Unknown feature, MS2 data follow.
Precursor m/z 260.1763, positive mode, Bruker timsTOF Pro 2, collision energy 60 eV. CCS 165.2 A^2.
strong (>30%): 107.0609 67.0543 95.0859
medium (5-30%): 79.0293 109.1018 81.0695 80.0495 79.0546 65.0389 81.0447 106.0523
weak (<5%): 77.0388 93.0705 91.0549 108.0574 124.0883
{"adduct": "[M+H]+", "neutral_mass": "259.1685", "precursor_ion": "C15H22N3O+", "fragments": "107.0609 C6H7N2+, 95.0859 C7H11+, 67.0543 C5H7+", "formula": "C15H21N3O", "rdbe": "7", "groups": "amide", "smiles": "CC(NC(=O)CC1CC2CCC1C2)c1cnccn1", "name": "2-{bicyclo[2.2.1]heptan-2-yl}-N-[(1S)-1-(pyrazin-2-yl)ethyl]acetamide"}
